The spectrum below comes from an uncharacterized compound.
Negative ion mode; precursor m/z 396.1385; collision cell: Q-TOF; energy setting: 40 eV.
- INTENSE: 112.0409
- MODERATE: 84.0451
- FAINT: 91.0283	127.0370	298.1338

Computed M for [M+CH3COO]-: 396.1385 - 59.0139 = 337.1246
Formula: C16H17F2N3O3, +2.5 ppm, RDBE 9 (one of 59 candidates at 10 ppm).
Sub-formulas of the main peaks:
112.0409 C5H6NO2-, loss of C13H14F2N2O3
84.0451 C4H6NO-, loss of C14H14F2N2O4
So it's [nH]1c(C(F)F)nc2c(C(=O)N3CCOC4(CCOC4)C3)cccc12, which fits C16H17F2N3O3.
